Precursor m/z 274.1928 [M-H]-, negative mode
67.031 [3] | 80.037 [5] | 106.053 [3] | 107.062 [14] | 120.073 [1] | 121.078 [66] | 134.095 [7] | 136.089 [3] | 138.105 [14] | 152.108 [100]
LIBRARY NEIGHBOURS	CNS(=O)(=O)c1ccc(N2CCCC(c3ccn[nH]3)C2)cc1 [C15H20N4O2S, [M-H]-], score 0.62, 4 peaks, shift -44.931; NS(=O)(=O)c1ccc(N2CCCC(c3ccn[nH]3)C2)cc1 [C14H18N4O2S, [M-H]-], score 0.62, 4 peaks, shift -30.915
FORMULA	C16H25N3O
FRAGMENTS	152.108 C9H14NO-, 138.105 C7H12N3-, 121.078 C7H9N2-, 107.062 C6H7N2-, 80.037 C4H4N2-
SMILES	n1cc[nH]c1C(NC(=O)CC1CC2CCC1C2)C(C)C
INSTRUMENT	Bruker timsTOF Pro 2
COLLISION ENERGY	60 eV
CCS	173.4
